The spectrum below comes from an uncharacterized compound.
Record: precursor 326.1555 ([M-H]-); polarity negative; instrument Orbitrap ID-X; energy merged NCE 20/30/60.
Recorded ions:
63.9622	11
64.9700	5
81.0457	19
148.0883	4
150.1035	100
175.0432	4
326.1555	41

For [M-H]- the neutral molecule weighs 326.1555 + 1.0073 = 327.1628.
Within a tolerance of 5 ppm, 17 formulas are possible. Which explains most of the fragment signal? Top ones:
C15H23ClFN5 +0.5 ppm, 86%
C10H20F3N7O2 -0.9 ppm, 86%
C13H19F2N7O +2.6 ppm, 89%
C15H25N3O3S +3.4 ppm, 100%
C13H22FN7S -4.2 ppm, 89%
Checked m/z 63.9622 again - fits O2S- under C15H25N3O3S, nothing fits under C13H19F2N7O.
Assigned: C15H25N3O3S; ppm error +3.4; rings + double bonds 5.
My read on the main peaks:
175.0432 C7H11O3S-, loss of C8H13N3
150.1035 C8H12N3-, loss of C7H12O3S
81.0457 C4H5N2-, loss of C11H19NO3S
64.9700 HO2S-, loss of C15H23N3O
63.9622 O2S-, loss of C15H24N3O
Fragment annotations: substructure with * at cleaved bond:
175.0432 *S(=O)(=O)CCC1CCCOC1
150.1035 *N1CCCC(c2ccn[nH]2)C1
81.0457 *C(*)c1ccn[nH]1
This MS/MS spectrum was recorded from O=S(=O)(CCC1CCCOC1)N1CCCC(c2ccn[nH]2)C1, which has the formula C15H25N3O3S.
